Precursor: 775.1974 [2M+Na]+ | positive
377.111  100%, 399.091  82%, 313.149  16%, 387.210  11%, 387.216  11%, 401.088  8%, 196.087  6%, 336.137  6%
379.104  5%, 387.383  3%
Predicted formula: C17H20N4O2S2
Calculated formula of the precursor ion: C34H40N8NaO4S4+
Structure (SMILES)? CCCc1nc(CS(=O)(=O)c2nnc(C)n2Cc2ccccc2)cs1
Instrument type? Bruker timsTOF Pro 2
Collision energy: 20/40/60 eV combined
CCS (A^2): 261.4
